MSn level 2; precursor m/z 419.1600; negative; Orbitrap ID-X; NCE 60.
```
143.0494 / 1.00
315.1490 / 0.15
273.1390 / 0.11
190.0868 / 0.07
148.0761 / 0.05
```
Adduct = [M+HCOO]-
Neutral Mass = 374.1630
Formula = C23H22N2O3
Fragments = 315.1490 C21H19N2O-; 273.1390 C19H17N2-; 190.0868 C11H12NO2-; 148.0761 C9H10NO-; 143.0494 C10H7O-
Groups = amide, benzene ring
Smiles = CC(=O)N1CCCc2ccc(NC(=O)COc3ccc4ccccc4c3)cc21
